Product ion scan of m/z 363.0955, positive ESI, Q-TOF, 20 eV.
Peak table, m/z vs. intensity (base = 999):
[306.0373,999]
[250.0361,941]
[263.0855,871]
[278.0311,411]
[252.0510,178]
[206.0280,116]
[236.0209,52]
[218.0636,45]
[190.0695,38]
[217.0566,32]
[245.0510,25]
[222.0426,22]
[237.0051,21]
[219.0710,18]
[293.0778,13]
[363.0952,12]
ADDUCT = [M+H]+
FORMULA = C16H18N4O2S2
SMILES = C=CCNC(=O)c1c(NC(=O)c2snnc2C)sc2c1CCCC2
